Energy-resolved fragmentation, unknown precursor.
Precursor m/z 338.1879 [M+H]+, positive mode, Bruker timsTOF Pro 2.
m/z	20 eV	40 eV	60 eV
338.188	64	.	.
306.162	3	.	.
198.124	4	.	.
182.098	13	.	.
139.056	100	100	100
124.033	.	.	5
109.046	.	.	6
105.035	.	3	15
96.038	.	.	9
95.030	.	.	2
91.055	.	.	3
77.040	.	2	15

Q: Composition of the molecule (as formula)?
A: C17H24FN3O3
Q: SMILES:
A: COc1ccc(CN(C)CC(=O)N2CCC(C(N)=O)CC2)cc1F
Q: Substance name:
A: 1-(2-{[(3-fluoro-4-methoxyphenyl)methyl](methyl)amino}acetyl)piperidine-4-carboxamide
